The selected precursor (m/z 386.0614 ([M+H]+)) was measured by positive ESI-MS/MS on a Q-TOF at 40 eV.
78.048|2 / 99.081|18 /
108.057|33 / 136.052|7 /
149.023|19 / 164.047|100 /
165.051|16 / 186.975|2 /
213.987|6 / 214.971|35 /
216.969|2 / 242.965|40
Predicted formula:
C16H20BrNO5
Connectivity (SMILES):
COc1ccc(C(NC(=O)C2OC(C)CC2C)C(=O)O)cc1Br
